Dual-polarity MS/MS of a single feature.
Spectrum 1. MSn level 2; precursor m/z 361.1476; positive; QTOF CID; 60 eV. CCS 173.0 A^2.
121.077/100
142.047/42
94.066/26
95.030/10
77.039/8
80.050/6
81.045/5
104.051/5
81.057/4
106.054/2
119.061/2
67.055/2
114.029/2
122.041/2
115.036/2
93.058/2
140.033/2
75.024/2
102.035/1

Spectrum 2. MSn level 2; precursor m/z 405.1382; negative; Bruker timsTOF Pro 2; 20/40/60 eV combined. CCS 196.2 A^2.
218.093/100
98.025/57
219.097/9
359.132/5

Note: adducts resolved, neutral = 360.1403 from 361.1476 as [M+H]+, 360.1400 from 405.1382 as [M+HCOO]-.
Give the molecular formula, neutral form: C18H18F2N4O2. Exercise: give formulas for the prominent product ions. from the [M+HCOO]- precursor, 359.132 C18H17F2N4O2-, 218.093 C11H12N3O2-, 98.025 C4H4NO2-. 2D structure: O=C(NC1CCc2[nH]ncc2C1)C1CC(=O)N(c2ccc(F)cc2F)C1.
